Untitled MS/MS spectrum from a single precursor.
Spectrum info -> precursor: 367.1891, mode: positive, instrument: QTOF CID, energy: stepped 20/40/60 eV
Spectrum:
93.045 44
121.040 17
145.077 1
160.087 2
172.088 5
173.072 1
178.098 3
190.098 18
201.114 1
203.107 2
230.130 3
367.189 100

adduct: [M+H]+
formula: C19H22N6O2
smiles: Cc1cnc(C(=O)N2CCC(N(C(=O)c3cnc(C)cn3)C3CC3)C2)cn1
name: N-cyclopropyl-5-methyl-N-[1-(5-methylpyrazine-2-carbonyl)pyrrolidin-3-yl]pyrazine-2-carboxamide
